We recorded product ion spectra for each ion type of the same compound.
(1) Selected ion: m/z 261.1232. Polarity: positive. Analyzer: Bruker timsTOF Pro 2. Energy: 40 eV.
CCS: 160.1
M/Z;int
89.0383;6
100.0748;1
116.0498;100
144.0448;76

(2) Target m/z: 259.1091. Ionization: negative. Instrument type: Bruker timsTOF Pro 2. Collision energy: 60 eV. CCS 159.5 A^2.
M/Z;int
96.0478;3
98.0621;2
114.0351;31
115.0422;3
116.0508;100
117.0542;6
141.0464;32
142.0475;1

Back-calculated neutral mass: 260.1159 from 261.1232 as [M+H]+; 260.1164 from 259.1091 as [M-H]-.
FORMULA: C14H16N2O3
FRAGMENTS: from the [M-H]- precursor, 141.0464 C9H5N2-; 116.0508 C8H6N-; 114.0351 C8H4N-
SMILES: CC(CCC(=O)O)NC(=O)c1cccc2cc[nH]c12
